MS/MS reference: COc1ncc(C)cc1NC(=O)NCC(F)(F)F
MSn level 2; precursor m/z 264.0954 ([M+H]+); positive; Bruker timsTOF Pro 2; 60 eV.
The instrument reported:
[67.0416,11],
[78.0338,36],
[79.0414,25],
[80.0497,12],
[81.0446,20],
[93.0449,10],
[94.0528,34],
[95.0605,100],
[96.0684,48],
[105.0450,43],
[106.0524,20],
[121.0399,17],
[122.0474,14],
[124.0635,39],
[149.0344,5],
[150.0427,64]
Collision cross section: 158.6
